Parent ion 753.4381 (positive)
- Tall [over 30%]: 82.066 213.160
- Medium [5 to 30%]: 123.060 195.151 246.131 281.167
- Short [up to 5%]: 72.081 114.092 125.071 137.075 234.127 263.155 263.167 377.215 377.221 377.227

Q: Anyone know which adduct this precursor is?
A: [2M+H]+
Q: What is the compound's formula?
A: C21H29FN2O3
Q: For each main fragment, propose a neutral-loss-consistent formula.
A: 213.160 C11H21N2O2+, 123.060 C8H8F+, 82.066 C5H8N+
Q: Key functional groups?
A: amide; alcohol; benzene ring; pyrrolidine; aryl fluoride
Q: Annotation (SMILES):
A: CC(CC(=O)N1CCC(O)(CNC(=O)CC2(C)CC2)C1)c1cccc(F)c1
Q: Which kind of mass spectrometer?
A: Bruker timsTOF Pro 2
Q: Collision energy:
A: 60 eV
Q: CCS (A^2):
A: 270.7
